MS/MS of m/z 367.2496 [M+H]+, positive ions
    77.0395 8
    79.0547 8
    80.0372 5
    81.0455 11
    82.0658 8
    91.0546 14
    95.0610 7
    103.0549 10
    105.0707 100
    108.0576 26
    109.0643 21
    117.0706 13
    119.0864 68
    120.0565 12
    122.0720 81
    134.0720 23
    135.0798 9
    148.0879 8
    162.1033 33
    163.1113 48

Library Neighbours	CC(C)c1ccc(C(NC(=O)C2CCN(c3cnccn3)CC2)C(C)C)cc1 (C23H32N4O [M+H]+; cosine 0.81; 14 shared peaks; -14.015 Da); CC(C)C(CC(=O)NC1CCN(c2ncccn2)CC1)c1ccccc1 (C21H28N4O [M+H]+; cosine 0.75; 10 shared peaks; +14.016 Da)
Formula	C22H30N4O
Fragments	163.1113 C11H15O+; 162.1033 C9H12N3+; 134.0720 C7H8N3+; 122.0720 C6H8N3+; 109.0643 C7H9O+; 108.0576 C5H6N3+; 105.0707 C8H9+; 91.0546 C7H7+
Diagnostic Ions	91.0546 = benzyl/tropylium
Groups	amide, benzene ring, piperidine
Smiles	C(=O)(NC(c1cccc(C)c1)C(C)(C)C)C1CCN(c2cnccn2)CC1
Instrument	Bruker timsTOF Pro 2
Collision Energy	60 eV
Ccs	185.1
